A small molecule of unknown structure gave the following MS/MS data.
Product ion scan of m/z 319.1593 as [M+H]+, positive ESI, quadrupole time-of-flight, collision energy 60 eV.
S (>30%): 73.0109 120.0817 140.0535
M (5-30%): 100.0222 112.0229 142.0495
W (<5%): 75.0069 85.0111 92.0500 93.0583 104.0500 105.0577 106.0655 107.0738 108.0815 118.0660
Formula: C16H22N4OS
Groups: urea, pyridine, thiazole
Smiles: Cc1cnc(C(C)(C)NC(=O)NCC(C)c2ccncc2)s1
